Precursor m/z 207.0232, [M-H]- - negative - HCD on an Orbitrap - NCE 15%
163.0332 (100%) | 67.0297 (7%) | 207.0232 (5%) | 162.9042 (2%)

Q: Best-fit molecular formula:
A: C9H8N2O2S
Q: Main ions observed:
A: 163.0332 C8H7N2S-; 67.0297 C3H3N2-
Q: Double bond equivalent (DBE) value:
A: 7
Q: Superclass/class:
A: Organoheterocyclic compounds > Thiophenes > Thiophene carboxylic acids and derivatives
Q: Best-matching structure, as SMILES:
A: C(c1csc(C(=O)O)c1)n1cccn1
